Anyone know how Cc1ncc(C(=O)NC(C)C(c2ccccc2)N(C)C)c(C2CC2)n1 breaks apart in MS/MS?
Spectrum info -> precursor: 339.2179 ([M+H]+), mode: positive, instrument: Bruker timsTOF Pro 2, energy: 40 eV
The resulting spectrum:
mz,intensity,formula
161.072,100,C9H9N2O+
133.076,35,C8H9N2+
92.050,16,
106.065,14,
120.045,12,
93.034,4,
134.061,4,
132.069,3,C8H8N2+
65.039,2,C5H5+
Ion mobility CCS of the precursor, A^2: 185.5
